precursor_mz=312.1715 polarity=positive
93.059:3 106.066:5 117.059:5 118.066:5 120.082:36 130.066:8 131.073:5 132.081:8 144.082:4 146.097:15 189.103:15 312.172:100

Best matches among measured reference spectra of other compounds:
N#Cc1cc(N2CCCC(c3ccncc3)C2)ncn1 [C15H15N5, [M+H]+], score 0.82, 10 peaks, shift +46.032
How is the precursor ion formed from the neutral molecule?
[M+H]+
Formula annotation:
C18H21N3O2
Which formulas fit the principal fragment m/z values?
189.103 C11H13N2O+, 146.097 C10H12N+, 132.081 C9H10N+, 130.066 C9H8N+, 120.082 C8H10N+
Annotated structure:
O=C(c1noc2c1CCCC2)N1CCCC(c2ccncc2)C1
MS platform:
Bruker timsTOF Pro 2
CE:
stepped 20/40/60 eV
CCS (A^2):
179.5
